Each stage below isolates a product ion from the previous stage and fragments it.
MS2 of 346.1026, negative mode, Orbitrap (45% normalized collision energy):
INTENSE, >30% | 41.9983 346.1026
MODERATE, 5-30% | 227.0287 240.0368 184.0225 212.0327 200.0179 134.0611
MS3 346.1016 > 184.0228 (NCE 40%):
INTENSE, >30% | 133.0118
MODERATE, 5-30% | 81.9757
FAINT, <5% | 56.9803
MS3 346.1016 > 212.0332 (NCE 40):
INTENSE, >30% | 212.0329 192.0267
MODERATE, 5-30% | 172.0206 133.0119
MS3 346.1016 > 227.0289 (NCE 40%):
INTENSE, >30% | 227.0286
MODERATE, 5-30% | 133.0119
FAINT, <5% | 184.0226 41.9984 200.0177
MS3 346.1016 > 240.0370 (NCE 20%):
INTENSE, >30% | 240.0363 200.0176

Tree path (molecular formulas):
C20H16N3OS- -(C8H9N)-> C12H7N2OS-
C20H16N3OS- -(C7H8N)-> C13H8N2OS-
ADDUCT: [M-H]-
FORMULA: C20H17N3OS
SMILES: Cc1cccc(NCc2nc3scc(-c4ccccc4)c3c(=O)[nH]2)c1
